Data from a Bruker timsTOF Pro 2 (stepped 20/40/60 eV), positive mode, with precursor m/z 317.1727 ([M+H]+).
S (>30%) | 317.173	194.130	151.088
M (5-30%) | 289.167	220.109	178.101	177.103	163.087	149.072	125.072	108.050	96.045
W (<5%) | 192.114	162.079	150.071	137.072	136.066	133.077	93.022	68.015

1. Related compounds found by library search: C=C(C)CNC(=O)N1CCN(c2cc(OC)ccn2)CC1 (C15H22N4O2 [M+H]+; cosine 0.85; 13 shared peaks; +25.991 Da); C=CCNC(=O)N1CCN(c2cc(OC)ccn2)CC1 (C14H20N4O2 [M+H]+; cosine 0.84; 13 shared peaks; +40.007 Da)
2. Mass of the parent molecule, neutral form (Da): 316.1648
3. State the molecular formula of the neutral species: C15H20N6O2
4. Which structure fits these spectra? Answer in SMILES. CCn1nncc1C(=O)N1CCN(c2cc(OC)ccn2)CC1
